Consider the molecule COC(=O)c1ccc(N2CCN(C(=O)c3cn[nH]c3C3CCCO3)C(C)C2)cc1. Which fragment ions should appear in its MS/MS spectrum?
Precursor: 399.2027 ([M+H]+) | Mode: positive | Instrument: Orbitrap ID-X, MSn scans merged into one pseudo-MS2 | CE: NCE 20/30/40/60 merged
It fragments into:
- 44.0495=10
- 58.0650=5
- 65.0385=44
- 81.0446=11
- 92.0494=20
- 109.0395=6
- 109.0759=8
- 110.0599=40
- 118.0651=10
- 119.0603=72
- 137.0709=22
- 147.0552=100
- 165.0659=88
- 178.0863=6
- 192.1019=20
- 235.1442=69
